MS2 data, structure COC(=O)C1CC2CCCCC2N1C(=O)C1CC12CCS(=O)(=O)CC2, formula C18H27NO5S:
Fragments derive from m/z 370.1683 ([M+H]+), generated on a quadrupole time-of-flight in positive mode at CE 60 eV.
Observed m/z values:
124.113[100] "C8H14N+"
91.055[71] "C7H7+"
77.039[65] "C6H5+"
93.071[64] "C7H9+"
88.040[24] "C3H6NO2+"
81.071[19] "C6H9+"
79.055[9] "C6H7+"
107.086[7] "C8H11+"
184.133[7] "C10H18NO2+"
82.066[3] "C5H8N+"
Collision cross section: 185.5
